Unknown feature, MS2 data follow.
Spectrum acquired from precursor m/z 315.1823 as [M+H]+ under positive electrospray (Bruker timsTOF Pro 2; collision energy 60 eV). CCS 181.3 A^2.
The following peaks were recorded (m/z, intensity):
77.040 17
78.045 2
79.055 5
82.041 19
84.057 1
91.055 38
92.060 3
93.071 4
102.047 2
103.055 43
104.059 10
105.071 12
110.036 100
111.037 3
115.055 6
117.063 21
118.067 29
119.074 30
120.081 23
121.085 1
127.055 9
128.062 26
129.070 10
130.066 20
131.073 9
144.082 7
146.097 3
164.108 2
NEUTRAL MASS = 314.1743
PRECURSOR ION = C17H23N4O2+
FRAGMENTS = 119.074 C8H9N+; 118.067 C8H8N+; 110.036 C4H4N3O+; 103.055 C8H7+; 91.055 C7H7+
DIAGNOSTIC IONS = 91.055 = benzyl/tropylium, 77.040 = phenyl
FORMULA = C17H22N4O2
RDBE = 9
GROUPS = urea, benzene ring, morpholine, pyrazole
SMILES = CC(C)n1ccc(NC(=O)N2CCOC(c3ccccc3)C2)n1
